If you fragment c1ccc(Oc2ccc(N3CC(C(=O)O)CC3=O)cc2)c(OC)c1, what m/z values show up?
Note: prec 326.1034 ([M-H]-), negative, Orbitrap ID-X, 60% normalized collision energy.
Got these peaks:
strong (>30%): 99.008 134.024
medium (5-30%): 41.998 55.018 67.018 78.034 106.029 107.037 161.047 226.050
weak (<5%): 108.021 182.060 199.063 214.086 225.042 268.097
